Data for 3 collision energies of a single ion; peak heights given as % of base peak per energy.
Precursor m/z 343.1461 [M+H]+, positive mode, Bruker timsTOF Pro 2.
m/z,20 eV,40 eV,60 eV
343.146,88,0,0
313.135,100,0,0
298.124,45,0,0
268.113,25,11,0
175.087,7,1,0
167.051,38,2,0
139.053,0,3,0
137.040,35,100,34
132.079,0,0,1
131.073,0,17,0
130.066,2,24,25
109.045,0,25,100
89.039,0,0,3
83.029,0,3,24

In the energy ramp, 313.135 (C18H18FN2O2+) starts as the base peak and 109.045 (C7H6F+) ends as it.
Main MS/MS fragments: 313.135 C18H18FN2O2+; 298.124 C18H17FNO2+; 268.113 C17H15FNO+; 167.051 C9H8FO2+; 137.040 C8H6FO+; 131.073 C9H9N+; 130.066 C9H8N+; 109.045 C7H6F+. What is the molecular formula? C19H19FN2O3. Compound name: (3S)-2-[(6-fluoro-2,4-dihydro-1,3-benzodioxin-8-yl)methyl]-1,2,3,4-tetrahydroisoquinoline-3-carboxamide. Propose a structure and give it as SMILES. NC(=O)C1Cc2ccccc2CN1Cc1cc(F)cc2c1OCOC2.
